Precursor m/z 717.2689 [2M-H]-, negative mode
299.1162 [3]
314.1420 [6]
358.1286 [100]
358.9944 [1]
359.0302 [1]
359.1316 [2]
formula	C19H21NO6
smiles	COc1ccc2c(c1)OCC(C(=O)N(C)Cc1cc(C(=O)O)c(C)o1)C2
instrument	Bruker timsTOF Pro 2
collision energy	20 eV
ccs	267.3
